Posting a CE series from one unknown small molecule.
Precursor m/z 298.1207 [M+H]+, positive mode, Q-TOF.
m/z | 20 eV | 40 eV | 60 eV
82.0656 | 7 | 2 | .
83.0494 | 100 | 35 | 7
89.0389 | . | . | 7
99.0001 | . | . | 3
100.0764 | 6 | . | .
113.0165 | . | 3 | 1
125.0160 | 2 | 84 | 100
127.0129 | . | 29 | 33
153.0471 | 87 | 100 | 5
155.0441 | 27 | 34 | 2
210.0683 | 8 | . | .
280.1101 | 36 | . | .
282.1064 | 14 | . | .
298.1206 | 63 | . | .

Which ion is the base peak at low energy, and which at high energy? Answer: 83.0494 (C5H7O+) and 125.0160 (C7H6Cl+), respectively.
- Chemical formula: C15H20ClNO3
- Suggested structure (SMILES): CC(C)(C(=O)NCC1(O)CCOC1)c1cccc(Cl)c1
